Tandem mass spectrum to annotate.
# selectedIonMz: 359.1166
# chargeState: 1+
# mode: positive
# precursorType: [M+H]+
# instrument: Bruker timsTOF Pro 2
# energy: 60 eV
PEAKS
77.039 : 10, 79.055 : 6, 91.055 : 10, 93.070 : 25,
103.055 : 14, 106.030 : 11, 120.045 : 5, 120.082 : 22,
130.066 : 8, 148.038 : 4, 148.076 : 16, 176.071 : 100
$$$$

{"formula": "C19H19ClN2O3", "smiles": "O=C(c1cc2c([nH]c1=O)CCCC2)N1CC(Oc2ccccc2Cl)C1"}
